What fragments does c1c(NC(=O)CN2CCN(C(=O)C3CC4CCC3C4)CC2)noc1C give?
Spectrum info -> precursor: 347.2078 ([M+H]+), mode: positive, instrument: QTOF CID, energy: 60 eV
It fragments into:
99.0930:366 95.0866:999 93.0712:70 91.0554:21 84.0696:23 70.0669:34 67.0563:24
CCS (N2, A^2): 191.9
